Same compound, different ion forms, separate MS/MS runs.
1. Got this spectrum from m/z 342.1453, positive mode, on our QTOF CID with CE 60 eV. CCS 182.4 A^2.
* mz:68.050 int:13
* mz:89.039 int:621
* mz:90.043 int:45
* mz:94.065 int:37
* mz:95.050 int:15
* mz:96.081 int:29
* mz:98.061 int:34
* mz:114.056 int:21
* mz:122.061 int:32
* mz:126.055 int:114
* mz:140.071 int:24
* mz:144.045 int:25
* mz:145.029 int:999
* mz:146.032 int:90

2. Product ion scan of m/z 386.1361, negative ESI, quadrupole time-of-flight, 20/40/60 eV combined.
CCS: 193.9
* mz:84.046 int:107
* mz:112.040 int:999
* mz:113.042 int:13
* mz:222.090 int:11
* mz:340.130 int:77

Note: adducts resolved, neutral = 341.1380 from 342.1453 as [M+H]+, 341.1379 from 386.1361 as [M+HCOO]-.
formula	C18H19N3O4
fragments	from the [M+HCOO]- precursor, 340.130 C18H18N3O4-; 112.040 C5H6NO2-; 84.046 C4H6NO-
smiles	CNC(=O)C1CC(=O)N(C2CN(C(=O)c3cc4ccccc4o3)C2)C1
